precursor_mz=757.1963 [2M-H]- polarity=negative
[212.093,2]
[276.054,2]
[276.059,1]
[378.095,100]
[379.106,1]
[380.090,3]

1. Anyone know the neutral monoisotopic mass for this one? 379.1024
2. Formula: C17H21N3O3S2
3. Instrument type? Bruker timsTOF Pro 2
4. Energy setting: 60 eV
5. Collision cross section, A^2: 266.0
